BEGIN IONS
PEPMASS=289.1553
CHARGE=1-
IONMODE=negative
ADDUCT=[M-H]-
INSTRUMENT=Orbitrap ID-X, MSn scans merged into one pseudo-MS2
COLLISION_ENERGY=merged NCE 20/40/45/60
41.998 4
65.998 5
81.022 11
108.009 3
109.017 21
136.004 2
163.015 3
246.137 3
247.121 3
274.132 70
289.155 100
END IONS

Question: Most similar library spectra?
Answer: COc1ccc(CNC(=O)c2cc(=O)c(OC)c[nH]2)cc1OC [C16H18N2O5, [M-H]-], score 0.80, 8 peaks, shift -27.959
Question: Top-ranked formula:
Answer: C16H22N2O3
Question: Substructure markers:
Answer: 41.998 = cyanate
Question: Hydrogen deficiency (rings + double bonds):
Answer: 7
Question: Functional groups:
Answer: amide, methoxy, pyridine
Question: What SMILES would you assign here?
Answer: COc1c[nH]c(C(=O)NC2CC2C2CCCCC2)cc1=O
